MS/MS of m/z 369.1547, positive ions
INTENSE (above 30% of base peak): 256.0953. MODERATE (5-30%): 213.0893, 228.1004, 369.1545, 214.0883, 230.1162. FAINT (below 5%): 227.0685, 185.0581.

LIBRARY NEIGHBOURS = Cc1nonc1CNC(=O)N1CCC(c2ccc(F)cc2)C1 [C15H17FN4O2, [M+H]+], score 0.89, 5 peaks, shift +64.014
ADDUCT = [M+H]+
FORMULA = C17H19F3N4O2
GROUPS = urea; benzene ring; pyrrolidine; trifluoromethyl
SMILES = Cc1nonc1CNC(=O)N1CCC(C)(c2ccc(C(F)(F)F)cc2)C1
INSTRUMENT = Bruker timsTOF Pro 2
COLLISION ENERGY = 20 eV
CCS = 188.6
